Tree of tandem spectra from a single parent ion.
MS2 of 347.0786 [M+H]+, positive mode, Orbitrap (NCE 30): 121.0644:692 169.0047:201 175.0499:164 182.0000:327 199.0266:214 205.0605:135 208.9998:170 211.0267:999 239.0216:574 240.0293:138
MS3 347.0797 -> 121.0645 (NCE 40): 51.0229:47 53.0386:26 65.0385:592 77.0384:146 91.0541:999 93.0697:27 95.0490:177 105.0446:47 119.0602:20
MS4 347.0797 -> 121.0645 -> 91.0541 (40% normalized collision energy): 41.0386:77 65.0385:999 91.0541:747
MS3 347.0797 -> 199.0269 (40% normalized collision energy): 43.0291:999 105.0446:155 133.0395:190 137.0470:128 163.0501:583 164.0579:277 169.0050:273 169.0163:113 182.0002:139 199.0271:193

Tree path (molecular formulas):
C17H16ClN2O4+ -(C9H7ClN2O3)-> C8H9O+ -(CH2O)-> C7H7+
C17H16ClN2O4+ -(C9H8O2)-> C8H8ClN2O2+
Neutral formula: C17H15ClN2O4
Which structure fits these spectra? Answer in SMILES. Cc1ccc(OCC(=O)NN=Cc2cc3c(cc2Cl)OCO3)cc1
